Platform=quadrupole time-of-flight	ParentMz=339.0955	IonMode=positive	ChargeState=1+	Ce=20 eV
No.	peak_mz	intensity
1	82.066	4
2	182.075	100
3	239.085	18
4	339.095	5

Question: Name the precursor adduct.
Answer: [M+H]+
Question: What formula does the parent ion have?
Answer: C14H19N4O2S2+
Question: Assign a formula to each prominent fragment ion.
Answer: 239.085 C11H15N2O2S+, 182.075 C8H12N3S+, 82.066 C5H8N+
Question: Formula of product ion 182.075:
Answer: C8H12N3S+
Question: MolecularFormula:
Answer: C14H18N4O2S2
Question: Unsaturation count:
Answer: 8
Question: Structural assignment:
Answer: CCOC(=O)c1csc(C2CCCN2Cc2nnc(C)s2)n1
